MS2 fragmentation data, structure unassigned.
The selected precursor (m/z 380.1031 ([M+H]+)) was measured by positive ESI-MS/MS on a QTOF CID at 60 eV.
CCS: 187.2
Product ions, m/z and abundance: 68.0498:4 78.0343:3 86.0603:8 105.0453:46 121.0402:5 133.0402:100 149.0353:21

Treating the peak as [M+H]+ leaves a neutral of 380.1031 - 1.0073 = 379.0958 Da.
Taking C15H17N5O5S from the 138 candidates at 10 ppm (+2.1 ppm error, RDBE 10).
With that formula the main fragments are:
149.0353 C7H5N2O2+, loss of C8H13N3O3S
133.0402 C7H5N2O+, loss of C8H13N3O4S
121.0402 C6H5N2O+, loss of C9H13N3O4S
105.0453 C6H5N2+, loss of C9H13N3O5S
86.0603 C4H8NO+, loss of C11H10N4O4S
68.0498 C4H6N+, loss of C11H12N4O5S
So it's CCc1noc(C2CC(O)CN2S(=O)(=O)c2ccc3[nH]c(=O)[nH]c3c2)n1, which fits C15H17N5O5S.
